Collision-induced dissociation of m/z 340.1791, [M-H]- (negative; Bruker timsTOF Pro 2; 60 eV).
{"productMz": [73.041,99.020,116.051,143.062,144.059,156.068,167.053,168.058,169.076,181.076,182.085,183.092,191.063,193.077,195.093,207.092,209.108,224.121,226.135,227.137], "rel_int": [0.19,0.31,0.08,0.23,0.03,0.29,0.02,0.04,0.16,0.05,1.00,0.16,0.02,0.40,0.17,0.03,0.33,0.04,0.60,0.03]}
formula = C18H23N5O2
fragments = 226.135 C14H16N3-, 209.108 C14H13N2-, 193.077 C13H9N2-, 182.085 C12H10N2-, 156.068 C10H8N2-, 143.062 C9H7N2-, 99.020 C3H3N2O2-, 73.041 C2H5N2O-
rdbe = 10
smiles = CNC(=O)NCC(=O)N1CCCCC1c1nc(-c2ccccc2)c[nH]1
